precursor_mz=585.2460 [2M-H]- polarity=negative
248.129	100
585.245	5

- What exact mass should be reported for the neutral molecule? 293.1263
- Give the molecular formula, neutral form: C15H19NO5
- PRECURSOR_FORMULA: C30H37N2O10-
- What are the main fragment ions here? 248.129 C14H18NO3-
- Which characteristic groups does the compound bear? carboxylic acid; amide; alcohol; benzene ring
- Write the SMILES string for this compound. O=C(O)Cc1ccc(C(=O)NC2(CCO)CCOC2)cc1
- Instrument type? Bruker timsTOF Pro 2
- Energy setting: 20 eV
- CCS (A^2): 240.2
